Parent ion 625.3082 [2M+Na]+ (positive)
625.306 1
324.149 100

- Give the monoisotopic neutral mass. 301.1590
- State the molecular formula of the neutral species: C17H20FN3O
- MS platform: Bruker timsTOF Pro 2
- Which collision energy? 20/40/60 eV combined
- CCS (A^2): 268.6
